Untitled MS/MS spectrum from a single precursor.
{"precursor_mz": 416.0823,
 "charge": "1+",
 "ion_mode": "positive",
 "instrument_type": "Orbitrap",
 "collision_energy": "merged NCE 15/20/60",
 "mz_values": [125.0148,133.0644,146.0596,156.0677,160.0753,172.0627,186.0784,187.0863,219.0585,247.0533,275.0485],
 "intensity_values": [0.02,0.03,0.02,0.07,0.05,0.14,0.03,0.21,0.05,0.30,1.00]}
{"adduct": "[M+H]+", "formula": "C20H18ClN3O3S", "smiles": "COc1ccc(-n2ccnc(SCC(=O)NCc3ccccc3Cl)c2=O)cc1"}
